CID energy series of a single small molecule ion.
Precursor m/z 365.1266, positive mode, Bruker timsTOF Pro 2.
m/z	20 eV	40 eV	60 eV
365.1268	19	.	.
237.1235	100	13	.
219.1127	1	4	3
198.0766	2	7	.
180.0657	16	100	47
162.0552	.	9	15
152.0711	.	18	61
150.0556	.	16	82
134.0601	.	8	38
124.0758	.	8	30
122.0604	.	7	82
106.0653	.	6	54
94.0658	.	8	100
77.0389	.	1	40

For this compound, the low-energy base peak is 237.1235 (C12H17N2O3+) and the high-energy base peak is 94.0658 (C6H8N+).
Which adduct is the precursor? [M+H]+. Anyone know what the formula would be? C18H21ClN2O4. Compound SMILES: CC(CNC(=O)c1coc(C2CCOCC2)n1)Oc1ccc(Cl)cc1. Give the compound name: N-[2-(4-chlorophenoxy)propyl]-2-(oxan-4-yl)-1,3-oxazole-4-carboxamide.
